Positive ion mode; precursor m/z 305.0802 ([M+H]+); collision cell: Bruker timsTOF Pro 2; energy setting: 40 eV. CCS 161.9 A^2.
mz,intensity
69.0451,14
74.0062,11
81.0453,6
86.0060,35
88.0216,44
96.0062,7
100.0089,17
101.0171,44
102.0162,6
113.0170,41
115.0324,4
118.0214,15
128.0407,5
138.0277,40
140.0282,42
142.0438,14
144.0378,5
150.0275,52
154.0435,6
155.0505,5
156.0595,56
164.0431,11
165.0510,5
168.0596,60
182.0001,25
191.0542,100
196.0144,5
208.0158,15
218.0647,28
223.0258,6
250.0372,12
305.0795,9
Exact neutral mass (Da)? 304.0718. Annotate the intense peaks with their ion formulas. 191.0542 C6H6F3N4+, 168.0596 C7H10N3S+, 156.0595 C6H10N3S+, 150.0275 C4H3F3N3+, 140.0282 C5H6N3S+, 138.0277 C3H3F3N3+, 113.0170 C4H5N2S+, 101.0171 C3H5N2S+. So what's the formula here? C10H11F3N6S. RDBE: 7. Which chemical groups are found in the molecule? aniline nitrogen, trifluoromethyl. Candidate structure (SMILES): CCc1nsc(N2CCn3c(nnc3C(F)(F)F)C2)n1.
